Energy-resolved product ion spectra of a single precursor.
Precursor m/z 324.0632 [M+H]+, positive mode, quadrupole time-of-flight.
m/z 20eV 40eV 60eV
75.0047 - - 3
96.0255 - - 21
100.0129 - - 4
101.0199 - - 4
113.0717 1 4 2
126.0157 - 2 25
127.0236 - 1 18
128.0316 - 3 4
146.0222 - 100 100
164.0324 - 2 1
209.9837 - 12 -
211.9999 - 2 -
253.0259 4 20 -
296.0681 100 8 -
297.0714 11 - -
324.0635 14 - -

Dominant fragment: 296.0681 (C10H13F3N3O2S+) at low energy, 146.0222 (C6H3F3N+) at high energy.
{"fragments": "296.0681 C10H13F3N3O2S+, 253.0259 C8H8F3N2O2S+, 209.9837 C6H3F3NO2S+, 146.0222 C6H3F3N+", "formula": "C11H12F3N3O3S", "smiles": "CC1C(=O)NCCN1S(=O)(=O)c1ccc(C(F)(F)F)nc1"}
